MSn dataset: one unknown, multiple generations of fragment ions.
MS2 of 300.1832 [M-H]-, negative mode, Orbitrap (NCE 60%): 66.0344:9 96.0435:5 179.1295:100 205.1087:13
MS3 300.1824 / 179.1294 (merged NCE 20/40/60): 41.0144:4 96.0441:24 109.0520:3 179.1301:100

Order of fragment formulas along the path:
C16H22N5O-, minus C7H7NO gives C9H15N4-
Q: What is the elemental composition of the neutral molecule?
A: C16H23N5O
Q: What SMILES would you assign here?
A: CC(C(=O)Nc1n[nH]c(CCC2CCCC2)n1)n1cccc1
